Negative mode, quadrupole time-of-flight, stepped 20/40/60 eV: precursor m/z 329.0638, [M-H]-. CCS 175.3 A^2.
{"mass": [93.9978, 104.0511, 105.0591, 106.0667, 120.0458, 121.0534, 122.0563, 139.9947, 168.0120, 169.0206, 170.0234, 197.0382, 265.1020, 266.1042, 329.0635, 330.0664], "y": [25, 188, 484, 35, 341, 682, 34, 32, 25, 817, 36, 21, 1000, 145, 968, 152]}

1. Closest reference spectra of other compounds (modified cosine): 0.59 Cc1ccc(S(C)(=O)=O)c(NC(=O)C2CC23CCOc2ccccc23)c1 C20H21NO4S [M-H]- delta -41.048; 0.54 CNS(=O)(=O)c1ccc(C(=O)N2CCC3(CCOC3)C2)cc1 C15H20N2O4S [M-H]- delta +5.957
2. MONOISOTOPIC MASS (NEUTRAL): 330.0708
3. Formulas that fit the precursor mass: C13H18N2O4S2 (+0.8 ppm), C21H11FO3 (+5.6 ppm), C14H19O5PS (+6.0 ppm), C18H16Cl2N2 (+6.1 ppm), C11H9F3N6O3 (+6.8 ppm); 91 CHNOPSFCl formulas within 10 ppm
4. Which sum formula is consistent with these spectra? C13H18N2O4S2
5. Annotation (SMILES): CNS(=O)(=O)c1ccc(S(=O)(=O)N2CC=C(C)CC2)cc1
